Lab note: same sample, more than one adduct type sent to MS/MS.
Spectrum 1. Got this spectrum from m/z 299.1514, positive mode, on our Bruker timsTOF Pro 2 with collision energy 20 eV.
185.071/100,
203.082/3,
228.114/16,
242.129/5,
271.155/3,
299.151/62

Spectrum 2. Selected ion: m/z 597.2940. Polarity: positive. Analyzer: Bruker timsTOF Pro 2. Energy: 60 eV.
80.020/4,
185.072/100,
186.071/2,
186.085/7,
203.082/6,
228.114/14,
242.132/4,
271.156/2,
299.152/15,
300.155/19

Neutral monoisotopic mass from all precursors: 298.1441 from 299.1514 as [M+H]+, 298.1434 from 597.2940 as [2M+H]+.
1. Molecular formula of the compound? C16H18N4O2
2. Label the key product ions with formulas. from the [2M+H]+ precursor, 299.152 C16H19N4O2+; 228.114 C13H14N3O+; 185.072 C11H9N2O+
3. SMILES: CN1CCN(C(=O)c2cc(Cc3ccccc3)n[nH]2)CC1=O
4. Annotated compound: 4-(3-benzyl-1H-pyrazole-5-carbonyl)-1-methylpiperazin-2-one
